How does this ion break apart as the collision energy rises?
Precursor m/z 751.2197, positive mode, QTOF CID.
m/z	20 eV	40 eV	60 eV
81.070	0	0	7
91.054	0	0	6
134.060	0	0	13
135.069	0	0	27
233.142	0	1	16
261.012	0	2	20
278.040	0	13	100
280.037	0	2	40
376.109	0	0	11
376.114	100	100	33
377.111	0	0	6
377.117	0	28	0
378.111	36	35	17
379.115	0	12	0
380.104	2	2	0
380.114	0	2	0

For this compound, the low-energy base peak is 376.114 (C20H23ClNO2S+) and the high-energy base peak is 278.040 (C14H13ClNOS+).
In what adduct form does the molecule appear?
[2M+H]+
Give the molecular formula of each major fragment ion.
376.114 C20H23ClNO2S+; 278.040 C14H13ClNOS+; 134.060 C8H8NO+
Formula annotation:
C20H22ClNO2S
2D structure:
O=C(NC1CCC(O)CC1)c1ccc(CSc2ccc(Cl)cc2)cc1
